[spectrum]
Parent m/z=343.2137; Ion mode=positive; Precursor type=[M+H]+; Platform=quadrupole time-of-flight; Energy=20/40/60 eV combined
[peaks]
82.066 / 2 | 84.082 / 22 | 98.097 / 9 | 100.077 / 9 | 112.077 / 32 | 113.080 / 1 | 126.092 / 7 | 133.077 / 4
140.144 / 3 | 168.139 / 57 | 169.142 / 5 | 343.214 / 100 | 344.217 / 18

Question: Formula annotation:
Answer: C19H26N4O2
Question: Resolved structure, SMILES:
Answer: Cc1cc(C)nc(-c2noc(C(CC(C)C)N3CCCCC3=O)n2)c1
Question: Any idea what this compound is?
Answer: 1-{1-[3-(4,6-dimethylpyridin-2-yl)-1,2,4-oxadiazol-5-yl]-3-methylbutyl}piperidin-2-one
